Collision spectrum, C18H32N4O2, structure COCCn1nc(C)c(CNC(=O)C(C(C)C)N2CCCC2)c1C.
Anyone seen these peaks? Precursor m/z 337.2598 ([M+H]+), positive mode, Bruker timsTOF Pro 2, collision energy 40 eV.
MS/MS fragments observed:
167.1187	100
135.0924	9
126.1283	27
123.0928	3
109.0764	33
CCS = 186.1
